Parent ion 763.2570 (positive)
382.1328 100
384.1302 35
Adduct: [2M+H]+
Formula: C21H20ClN3O2
Instrument: Bruker timsTOF Pro 2
Collision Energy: 20/40/60 eV combined
Ccs: 285.2
